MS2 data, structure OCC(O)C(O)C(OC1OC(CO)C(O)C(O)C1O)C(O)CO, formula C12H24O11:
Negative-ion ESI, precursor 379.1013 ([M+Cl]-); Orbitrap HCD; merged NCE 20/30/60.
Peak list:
379.1002 = 269, 343.1233 = 999, 179.0551 = 254, 161.0447 = 68, 143.0341 = 66, 131.0344 = 27, 119.0343 = 99, 113.0238 = 91, 101.0239 = 139, 89.0239 = 342, 71.0134 = 138, 59.0135 = 358
